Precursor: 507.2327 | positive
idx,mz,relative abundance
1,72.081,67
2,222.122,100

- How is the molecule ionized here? [M+Na]+
- Formulas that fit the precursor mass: C24H32N6O5 (+0.1 ppm), C20H37FN2O10 (+0.5 ppm), C24H44Cl2FO2P (-1.1 ppm), C17H29F5N10O (-2.3 ppm), C21H38F2N2O6S (+3.3 ppm); 95 CHNOPSFCl formulas within 5 ppm
- Best-fit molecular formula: C24H32N6O5
- Can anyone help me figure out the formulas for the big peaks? 72.081 C4H10N+
- Substructure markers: 72.081 = valine immonium
- Based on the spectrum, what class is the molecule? Carboxylic acids and derivatives / Amino acids, peptides, and analogues
- List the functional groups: lactam, benzene ring, indole
- Annotation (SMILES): CC1NC(=O)CNC(=O)C(C(C)C)NC(=O)C(C)NC(=O)C(Cc2c[nH]c3ccccc23)NC1=O
- Instrument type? Orbitrap ID-X
- Collision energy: NCE 60
